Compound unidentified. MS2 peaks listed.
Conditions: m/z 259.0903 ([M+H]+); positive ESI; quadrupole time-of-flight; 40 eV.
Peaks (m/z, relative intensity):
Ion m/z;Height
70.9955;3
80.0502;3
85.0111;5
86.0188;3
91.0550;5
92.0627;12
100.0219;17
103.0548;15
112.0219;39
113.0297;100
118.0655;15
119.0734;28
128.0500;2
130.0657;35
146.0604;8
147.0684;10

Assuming [M+H]+, what neutral mass results? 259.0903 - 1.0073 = 258.0830 Da.
Filtering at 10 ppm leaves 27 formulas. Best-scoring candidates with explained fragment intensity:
C6H16ClFN6S +0.2 ppm, 72%
C14H14N2OS +1.3 ppm, 98%
C11H15FN2O2S -3.1 ppm, 97%
C9H14F4N2S +6.4 ppm, 60%
C7H11FN8S +7.3 ppm, 87%
Fragment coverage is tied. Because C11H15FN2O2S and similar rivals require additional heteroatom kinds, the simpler C14H14N2OS is chosen (+1.3 ppm; RDBE 9).
Sub-formulas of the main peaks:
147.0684 C9H9NO+, loss of C5H6NS
130.0657 C9H8N+, loss of C5H7NOS
119.0734 C8H9N+, loss of C6H6NOS
118.0655 C8H8N+, loss of C6H7NOS
113.0297 C5H7NS+, loss of C9H8NO
112.0219 C5H6NS+, loss of C9H9NO
103.0548 C8H7+, loss of C6H8N2OS
100.0219 C4H6NS+, loss of C10H9NO
92.0627 C7H8+, loss of C7H7N2OS
ID: Cc1ncsc1CNC(=O)C1Cc2ccccc21  FORMULA: C14H14N2OS
